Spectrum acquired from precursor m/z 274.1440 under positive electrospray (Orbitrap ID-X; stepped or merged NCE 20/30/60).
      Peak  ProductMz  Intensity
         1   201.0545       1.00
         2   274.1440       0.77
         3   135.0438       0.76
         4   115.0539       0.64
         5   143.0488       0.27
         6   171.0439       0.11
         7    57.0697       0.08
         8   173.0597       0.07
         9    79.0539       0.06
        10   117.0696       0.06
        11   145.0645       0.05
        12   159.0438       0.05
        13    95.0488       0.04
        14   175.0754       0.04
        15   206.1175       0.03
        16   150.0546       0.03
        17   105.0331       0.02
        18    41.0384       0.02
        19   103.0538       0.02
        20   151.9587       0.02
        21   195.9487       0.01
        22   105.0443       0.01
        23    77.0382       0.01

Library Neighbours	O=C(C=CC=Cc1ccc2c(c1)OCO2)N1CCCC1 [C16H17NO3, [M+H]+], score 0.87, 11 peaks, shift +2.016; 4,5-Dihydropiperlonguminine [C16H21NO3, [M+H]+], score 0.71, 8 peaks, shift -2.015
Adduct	[M+H]+
Formula	C16H19NO3
Fragments	201.0545 C12H9O3+, 173.0597 C11H9O2+, 171.0439 C11H7O2+, 143.0488 C10H7O+, 135.0438 C8H7O2+, 115.0539 C9H7+, 79.0539 C6H7+, 57.0697 C4H9+
Diagnostic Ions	57.0697 = butyl cation
Rdbe	8
Smiles	C(=O)(C=CC=Cc1ccc2c(c1)OCO2)NCC(C)C
Name	Piperlonguminine
